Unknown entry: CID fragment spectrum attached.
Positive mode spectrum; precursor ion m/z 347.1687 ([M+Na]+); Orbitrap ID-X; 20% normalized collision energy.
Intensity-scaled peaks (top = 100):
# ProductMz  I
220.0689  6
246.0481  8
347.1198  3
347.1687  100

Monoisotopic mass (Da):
324.1798
Give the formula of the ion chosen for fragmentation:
C15H24N4NaO4+
Write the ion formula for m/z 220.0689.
C8H11N3NaO3+
Anyone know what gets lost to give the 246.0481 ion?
C6H15N
So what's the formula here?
C15H24N4O4
Write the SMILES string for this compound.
COC(=O)c1c(NC(=O)NCCCC(C)C)nc2n1CCOC2
